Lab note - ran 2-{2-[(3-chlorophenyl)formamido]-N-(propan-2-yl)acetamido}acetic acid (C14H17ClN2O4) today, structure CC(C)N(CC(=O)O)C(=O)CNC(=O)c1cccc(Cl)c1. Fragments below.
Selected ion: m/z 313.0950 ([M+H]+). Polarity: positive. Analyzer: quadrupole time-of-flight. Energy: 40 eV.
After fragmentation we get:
Ion m/z	RA	Ion
138.9953	100	C7H4ClO+
118.0864	4	C5H12NO2+
111.0000	12	C6H4Cl+
Collision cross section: 236.8
